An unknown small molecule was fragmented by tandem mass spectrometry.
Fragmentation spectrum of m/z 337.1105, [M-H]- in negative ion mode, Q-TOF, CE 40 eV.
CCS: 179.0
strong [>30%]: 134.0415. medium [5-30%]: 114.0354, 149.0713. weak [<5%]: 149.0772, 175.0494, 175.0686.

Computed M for [M-H]-: 337.1105 + 1.0073 = 338.1178
Within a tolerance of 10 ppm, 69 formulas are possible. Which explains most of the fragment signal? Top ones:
C18H15FN4O2 -0.4 ppm, 100%
C13H16ClFN8 +2.2 ppm, 100%
C11H15FN10S -2.4 ppm, 100%
C18H15FN4O2 and C13H16ClFN8 explain the fragments about equally well. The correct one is C18H15FN4O2 (-0.4 ppm, RDBE 13).
Can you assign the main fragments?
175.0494 C9H7N2O2-, loss of C9H7FN2
149.0713 C8H9N2O-, loss of C10H5FN2O
114.0354 C8H4N-, loss of C10H10FN3O2
Formula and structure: C18H15FN4O2; Cc1ccc(C(N)=O)cc1NC(=O)c1cc(F)ccc1-n1cccn1
